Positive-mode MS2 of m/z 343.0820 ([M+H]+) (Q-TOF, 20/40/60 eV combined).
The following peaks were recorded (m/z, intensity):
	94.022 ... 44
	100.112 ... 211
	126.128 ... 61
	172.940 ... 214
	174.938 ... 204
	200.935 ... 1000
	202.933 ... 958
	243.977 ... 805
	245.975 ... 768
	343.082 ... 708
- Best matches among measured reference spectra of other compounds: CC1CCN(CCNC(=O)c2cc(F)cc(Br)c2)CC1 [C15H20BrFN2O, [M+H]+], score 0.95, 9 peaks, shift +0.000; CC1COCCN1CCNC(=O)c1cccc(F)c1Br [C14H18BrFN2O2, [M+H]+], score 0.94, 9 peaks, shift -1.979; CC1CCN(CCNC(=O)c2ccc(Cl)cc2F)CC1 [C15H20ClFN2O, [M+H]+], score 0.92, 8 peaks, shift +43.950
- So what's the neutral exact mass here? 342.0743
- Neutral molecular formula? C15H20BrFN2O
- Interpreted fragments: 243.977 C9H8BrFNO+; 200.935 C7H3BrFO+; 172.940 C6H3BrF+
- Predicted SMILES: CC1CCCN(CCNC(=O)c2cc(Br)ccc2F)C1
